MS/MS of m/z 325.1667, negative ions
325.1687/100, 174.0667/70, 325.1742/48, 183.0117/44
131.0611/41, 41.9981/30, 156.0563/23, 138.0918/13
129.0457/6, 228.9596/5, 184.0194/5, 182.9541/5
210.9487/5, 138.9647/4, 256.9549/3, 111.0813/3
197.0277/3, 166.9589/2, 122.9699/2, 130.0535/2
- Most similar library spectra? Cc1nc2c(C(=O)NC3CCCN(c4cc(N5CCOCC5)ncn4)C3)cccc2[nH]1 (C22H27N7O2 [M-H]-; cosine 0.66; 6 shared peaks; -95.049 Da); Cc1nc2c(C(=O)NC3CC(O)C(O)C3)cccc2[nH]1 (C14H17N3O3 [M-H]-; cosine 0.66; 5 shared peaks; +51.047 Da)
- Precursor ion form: [M-H]-
- Based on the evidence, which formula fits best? C18H22N4O2
- Which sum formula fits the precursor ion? C18H21N4O2-
- Which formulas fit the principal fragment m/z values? 174.0667 C9H8N3O-, 156.0563 C9H6N3-, 138.0918 C8H12NO-, 131.0611 C8H7N2-, 41.9981 CNO-
- SMILES: n1cc2cc(C)cc(C(=O)N3CCCC(C(=O)NC4CC4)C3)c2[nH]1
- Which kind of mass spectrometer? Orbitrap ID-X
- CE: merged NCE 20/45/60
